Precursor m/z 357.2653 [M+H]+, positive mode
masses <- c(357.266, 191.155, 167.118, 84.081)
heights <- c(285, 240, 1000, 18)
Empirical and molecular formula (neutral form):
C21H32N4O
Major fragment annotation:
191.155 C12H19N2+, 167.118 C9H15N2O+
Which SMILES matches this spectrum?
Cc1cccc(NC2CCN(C(=O)NCC3CCN(C4CC4)C3)CC2)c1
Which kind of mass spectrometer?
Bruker timsTOF Pro 2
Which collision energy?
20 eV
CCS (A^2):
198.0
